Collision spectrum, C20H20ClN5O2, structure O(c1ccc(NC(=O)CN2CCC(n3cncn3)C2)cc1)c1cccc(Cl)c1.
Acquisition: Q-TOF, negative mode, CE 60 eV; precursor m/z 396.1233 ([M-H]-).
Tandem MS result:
68.027 100
78.036 6
106.030 14
107.038 19
134.025 66
147.033 21
218.036 5
258.032 20
CCS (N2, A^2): 205.1
